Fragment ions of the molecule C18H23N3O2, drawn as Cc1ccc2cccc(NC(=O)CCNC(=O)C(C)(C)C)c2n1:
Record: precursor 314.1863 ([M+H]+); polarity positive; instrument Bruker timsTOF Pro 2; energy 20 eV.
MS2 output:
short, ≤ 5 %: 296.1758 [C18H22N3O+]; 232.0889; 231.1047; 189.0460; 85.0648 [C5H9O+] | medium, 5–30 %: 213.1029 [C13H13N2O+]; 195.0920 [C13H11N2+]; 114.0916 [C6H12NO+] | tall, > 30 %: 314.1866 [C18H24N3O2+]; 159.0923 [C10H11N2+]; 156.1025 [C8H14NO2+]
